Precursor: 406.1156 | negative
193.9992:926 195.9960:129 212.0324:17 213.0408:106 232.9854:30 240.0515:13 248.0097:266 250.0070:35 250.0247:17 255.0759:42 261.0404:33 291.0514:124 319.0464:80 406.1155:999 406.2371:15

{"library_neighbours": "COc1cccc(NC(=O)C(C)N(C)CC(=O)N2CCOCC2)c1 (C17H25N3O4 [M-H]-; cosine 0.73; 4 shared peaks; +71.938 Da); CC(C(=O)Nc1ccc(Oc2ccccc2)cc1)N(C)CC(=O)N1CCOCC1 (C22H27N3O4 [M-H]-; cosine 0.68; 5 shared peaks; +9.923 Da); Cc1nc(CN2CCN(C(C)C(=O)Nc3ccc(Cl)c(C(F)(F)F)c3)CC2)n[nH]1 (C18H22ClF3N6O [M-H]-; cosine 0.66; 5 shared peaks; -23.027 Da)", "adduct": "[M-H]-", "formula": "C17H21ClF3N3O3", "smiles": "CC(C(=O)Nc1ccc(Cl)c(C(F)(F)F)c1)N(C)CC(=O)N1CCOCC1", "instrument": "Bruker timsTOF Pro 2", "collision_energy": "stepped 20/40/60 eV", "ccs": "190.6"}
